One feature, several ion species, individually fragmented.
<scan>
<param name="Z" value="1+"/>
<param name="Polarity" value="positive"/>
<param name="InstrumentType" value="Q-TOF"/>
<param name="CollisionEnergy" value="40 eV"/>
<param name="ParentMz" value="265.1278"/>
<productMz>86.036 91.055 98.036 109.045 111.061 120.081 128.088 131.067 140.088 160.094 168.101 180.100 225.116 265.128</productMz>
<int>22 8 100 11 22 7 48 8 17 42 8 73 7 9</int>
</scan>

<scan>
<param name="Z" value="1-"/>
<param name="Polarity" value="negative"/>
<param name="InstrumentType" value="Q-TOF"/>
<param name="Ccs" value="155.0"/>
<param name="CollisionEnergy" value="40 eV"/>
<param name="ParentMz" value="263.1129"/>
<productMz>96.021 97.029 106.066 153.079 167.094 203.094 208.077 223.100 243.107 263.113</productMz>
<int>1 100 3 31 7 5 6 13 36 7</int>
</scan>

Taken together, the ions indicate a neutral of 264.1205 from 265.1278 as [M+H]+; 264.1202 from 263.1129 as [M-H]-.
- Identify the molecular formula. C10H15F3N4O
- Can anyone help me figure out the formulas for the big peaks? from the [M-H]- precursor, 243.107 C10H13F2N4O-; 223.100 C10H12FN4O-; 167.094 C7H11N4O-; 153.079 C6H9N4O-; 97.029 C3H4F3-
- What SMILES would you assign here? CC1(C)C(C(F)(F)F)CCN1Cc1nc(=O)[nH][nH]1
- Which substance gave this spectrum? 5-{[2,2-dimethyl-3-(trifluoromethyl)pyrrolidin-1-yl]methyl}-2,3-dihydro-1H-1,2,4-triazol-3-one
